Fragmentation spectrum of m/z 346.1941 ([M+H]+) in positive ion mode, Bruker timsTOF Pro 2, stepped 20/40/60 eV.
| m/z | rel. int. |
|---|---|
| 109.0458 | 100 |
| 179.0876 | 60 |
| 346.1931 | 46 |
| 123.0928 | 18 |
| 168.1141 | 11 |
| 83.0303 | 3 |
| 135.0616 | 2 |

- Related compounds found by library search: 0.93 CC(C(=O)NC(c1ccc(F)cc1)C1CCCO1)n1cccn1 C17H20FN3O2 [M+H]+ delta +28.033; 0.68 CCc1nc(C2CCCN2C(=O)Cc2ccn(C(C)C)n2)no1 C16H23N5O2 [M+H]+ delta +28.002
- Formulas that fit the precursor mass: C18H29ClFNO2 (-0.8 ppm), C16H25F2N3O3 (+1.2 ppm), C19H24FN3O2 (+4.5 ppm), C24H24FN (-7.1 ppm); 38 CHNOPSFCl formulas within 10 ppm
- Identify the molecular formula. C19H24FN3O2
- Rings/DBs: 9
- Structure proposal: Cc1cc(C)n(C(C)C(=O)NC(c2ccc(F)cc2)C2CCCO2)n1
